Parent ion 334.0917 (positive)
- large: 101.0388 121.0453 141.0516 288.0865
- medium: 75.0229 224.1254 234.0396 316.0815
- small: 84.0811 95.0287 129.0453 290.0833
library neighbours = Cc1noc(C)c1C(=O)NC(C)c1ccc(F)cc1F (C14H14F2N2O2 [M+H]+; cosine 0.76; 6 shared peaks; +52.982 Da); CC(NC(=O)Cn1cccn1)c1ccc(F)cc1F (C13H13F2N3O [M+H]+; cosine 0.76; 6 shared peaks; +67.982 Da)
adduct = [M+H]+
candidate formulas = C14H17F2NO4S (-0.6 ppm), C17H11N5O3 (-5.3 ppm), C14H12FN5O4 (-8.7 ppm); 73 CHNOPSFCl formulas within 10 ppm
formula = C14H17F2NO4S
fragments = 288.0865 C13H16F2NO2S+; 141.0516 C8H7F2+; 101.0388 C8H5+
diagnostic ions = 84.0811 = tetrahydropyridinium (piperidine type)
name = 1-[2-(2,6-difluorophenyl)ethanesulfonyl]piperidine-3-carboxylic acid
smiles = O=C(O)C1CCCN(S(=O)(=O)CCc2c(F)cccc2F)C1
instrument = Bruker timsTOF Pro 2
collision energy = 20/40/60 eV combined
ccs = 165.2
